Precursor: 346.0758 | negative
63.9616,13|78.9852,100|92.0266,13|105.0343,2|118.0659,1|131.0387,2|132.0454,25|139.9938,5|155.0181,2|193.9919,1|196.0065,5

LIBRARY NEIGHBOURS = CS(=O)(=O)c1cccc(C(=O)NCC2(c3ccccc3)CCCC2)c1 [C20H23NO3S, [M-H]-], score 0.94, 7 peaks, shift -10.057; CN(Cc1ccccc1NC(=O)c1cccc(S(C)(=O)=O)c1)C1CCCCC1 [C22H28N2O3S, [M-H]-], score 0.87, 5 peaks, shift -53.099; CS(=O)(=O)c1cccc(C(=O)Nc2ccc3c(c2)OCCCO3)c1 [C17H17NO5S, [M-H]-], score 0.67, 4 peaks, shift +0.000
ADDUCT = [M-H]-
FORMULA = C17H17NO5S
NAME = (2S)-2-[(3-methanesulfonylphenyl)formamido]-3-phenylpropanoic acid
SMILES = CS(=O)(=O)c1cccc(C(=O)NC(Cc2ccccc2)C(=O)O)c1
INSTRUMENT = Bruker timsTOF Pro 2
COLLISION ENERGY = 60 eV
CCS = 182.8
